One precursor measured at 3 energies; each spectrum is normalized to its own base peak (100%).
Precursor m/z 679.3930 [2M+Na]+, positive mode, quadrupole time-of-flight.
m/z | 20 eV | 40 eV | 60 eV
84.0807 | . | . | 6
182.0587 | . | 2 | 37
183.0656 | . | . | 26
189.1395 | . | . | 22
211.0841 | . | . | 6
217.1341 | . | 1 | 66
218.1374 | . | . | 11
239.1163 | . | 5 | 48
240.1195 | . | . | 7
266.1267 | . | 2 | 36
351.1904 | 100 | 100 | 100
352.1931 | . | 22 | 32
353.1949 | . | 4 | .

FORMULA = C17H24N6O
NAME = 3-{ethyl[(1-propyl-1H-1,2,3,4-tetrazol-5-yl)methyl]amino}-1-phenylpyrrolidin-2-one
SMILES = CCN(Cc1nnnn1CCC)C1CCN(c2ccccc2)C1=O
